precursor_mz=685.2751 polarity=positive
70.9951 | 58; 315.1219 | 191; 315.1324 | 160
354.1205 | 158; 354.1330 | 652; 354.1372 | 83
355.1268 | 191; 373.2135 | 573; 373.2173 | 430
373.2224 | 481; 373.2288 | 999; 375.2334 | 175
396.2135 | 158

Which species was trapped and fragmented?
[2M+Na]+
Chemical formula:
C16H18FN5O2
MS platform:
Bruker timsTOF Pro 2
Energy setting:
20 eV
CCS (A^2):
265.3
